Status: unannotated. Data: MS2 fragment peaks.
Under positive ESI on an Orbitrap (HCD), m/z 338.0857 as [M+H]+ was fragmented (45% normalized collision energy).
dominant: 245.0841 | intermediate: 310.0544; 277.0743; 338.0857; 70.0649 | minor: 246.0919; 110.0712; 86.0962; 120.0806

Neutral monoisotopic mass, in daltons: 337.0773. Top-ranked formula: C19H15NO3S. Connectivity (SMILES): CCS(=O)(=O)c1ccc2oc(-c3ccc4ccccc4c3)nc2c1. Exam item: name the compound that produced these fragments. Ezutromid.
